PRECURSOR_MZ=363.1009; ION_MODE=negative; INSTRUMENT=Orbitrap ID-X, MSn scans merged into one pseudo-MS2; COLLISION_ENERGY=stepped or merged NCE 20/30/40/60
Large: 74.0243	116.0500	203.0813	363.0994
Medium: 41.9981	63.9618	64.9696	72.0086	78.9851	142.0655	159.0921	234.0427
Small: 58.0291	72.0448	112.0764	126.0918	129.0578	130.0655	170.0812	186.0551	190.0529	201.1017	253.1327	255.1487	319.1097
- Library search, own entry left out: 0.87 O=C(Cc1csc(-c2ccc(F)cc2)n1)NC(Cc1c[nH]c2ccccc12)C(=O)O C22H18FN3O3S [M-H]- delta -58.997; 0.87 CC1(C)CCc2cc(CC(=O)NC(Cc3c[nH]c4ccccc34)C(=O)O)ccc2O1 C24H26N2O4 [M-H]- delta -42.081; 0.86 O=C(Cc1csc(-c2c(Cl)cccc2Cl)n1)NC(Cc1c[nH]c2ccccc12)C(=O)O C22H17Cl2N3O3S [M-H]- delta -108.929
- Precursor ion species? [M-H]-
- Best-fit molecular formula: C17H20N2O5S
- Formula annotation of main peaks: 203.0813 C11H11N2O2-, 159.0921 C10H11N2-, 116.0500 C8H6N-, 74.0243 C2H4NO2-, 63.9618 O2S-
- Product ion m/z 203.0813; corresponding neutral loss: C6H8O3S
- Candidate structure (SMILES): c1ccc2[nH]cc(CC(NC(=O)CC3CCS(=O)(=O)C3)C(=O)O)c2c1
